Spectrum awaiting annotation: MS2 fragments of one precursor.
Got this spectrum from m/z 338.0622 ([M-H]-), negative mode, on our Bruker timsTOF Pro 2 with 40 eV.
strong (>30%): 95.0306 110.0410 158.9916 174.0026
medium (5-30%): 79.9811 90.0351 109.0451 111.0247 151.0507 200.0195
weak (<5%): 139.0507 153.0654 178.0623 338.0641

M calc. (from [M-H]-): 338.0622 + 1.0073 = 339.0695 Da
Formula: C14H14FN3O4S, +1.7 ppm, RDBE 9 (one of 92 candidates at 10 ppm).
Annotated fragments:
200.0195 C8H7FNO2S-, loss of C6H6N2O2
178.0623 C8H8N3O2-, loss of C6H5FO2S
174.0026 C6H5FNO2S-, loss of C8H8N2O2
153.0654 C7H9N2O2-, loss of C7H4FNO2S
151.0507 C7H7N2O2-, loss of C7H6FNO2S
139.0507 C6H7N2O2-, loss of C8H6FNO2S
95.0306 C6H4F-, loss of C8H9N3O4S
90.0351 C6H4N-, loss of C8H9FN2O4S
79.9811 H2NO2S-, loss of C14H11FN2O2
Annotation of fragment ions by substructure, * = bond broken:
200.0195 *CN(C*)S(=O)(=O)c1cccc(F)c1
178.0623 *N1CC(c2cc(C(=O)OC)[nH]n2)C1
174.0026 *N(*)S(=O)(=O)c1cccc(F)c1
139.0507 *C(*)c1cc(C(=O)OC)[nH]n1
Top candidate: methyl 3-[1-(3-fluorobenzenesulfonyl)azetidin-3-yl]-1H-pyrazole-5-carboxylate, C14H14FN3O4S, SMILES Fc1cccc(S(=O)(=O)N2CC(c3cc(C(=O)OC)[nH]n3)C2)c1
